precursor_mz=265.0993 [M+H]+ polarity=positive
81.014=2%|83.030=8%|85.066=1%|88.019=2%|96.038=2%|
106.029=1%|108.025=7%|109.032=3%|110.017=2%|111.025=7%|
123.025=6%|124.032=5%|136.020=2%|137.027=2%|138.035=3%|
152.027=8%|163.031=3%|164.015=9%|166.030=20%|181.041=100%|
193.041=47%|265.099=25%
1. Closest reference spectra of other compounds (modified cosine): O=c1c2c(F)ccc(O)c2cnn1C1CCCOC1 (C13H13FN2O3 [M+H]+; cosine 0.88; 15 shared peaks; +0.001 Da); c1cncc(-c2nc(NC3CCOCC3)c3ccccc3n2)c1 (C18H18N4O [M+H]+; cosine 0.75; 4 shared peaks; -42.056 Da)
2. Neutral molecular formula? C13H13FN2O3
3. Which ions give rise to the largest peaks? 193.041 C9H6FN2O2+, 181.041 C8H6FN2O2+, 164.015 C8H3FNO2+
4. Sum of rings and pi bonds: 8
5. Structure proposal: O=c1c2c(F)ccc(O)c2cnn1C1CCOCC1
6. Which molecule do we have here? 8-fluoro-5-hydroxy-2-(oxan-4-yl)-1,2-dihydrophthalazin-1-one
7. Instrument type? Bruker timsTOF Pro 2
8. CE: 20/40/60 eV combined
